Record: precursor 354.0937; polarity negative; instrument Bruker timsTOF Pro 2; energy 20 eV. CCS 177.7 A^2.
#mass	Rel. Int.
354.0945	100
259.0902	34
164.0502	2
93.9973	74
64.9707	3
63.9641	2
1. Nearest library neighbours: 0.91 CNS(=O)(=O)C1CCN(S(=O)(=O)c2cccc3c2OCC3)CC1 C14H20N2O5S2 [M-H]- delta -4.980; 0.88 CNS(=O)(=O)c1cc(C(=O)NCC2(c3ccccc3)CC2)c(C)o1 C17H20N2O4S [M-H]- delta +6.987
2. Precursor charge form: [M-H]-
3. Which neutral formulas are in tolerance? C17H22ClNO3S (+0.2 ppm), C15H18FN3O4S (+2.2 ppm), C18H17N3O3S (+5.4 ppm); 94 CHNOPSFCl formulas within 10 ppm
4. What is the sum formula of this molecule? C15H18FN3O4S
5. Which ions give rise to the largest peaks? 93.9973 CH4NO2S-
6. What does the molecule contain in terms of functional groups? amide, lactam, sulfonamide, benzene ring, pyrrolidine, aryl fluoride
7. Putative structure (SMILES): CNS(=O)(=O)C1CCN(C(=O)c2cc3c(cc2F)NC(=O)CC3)C1
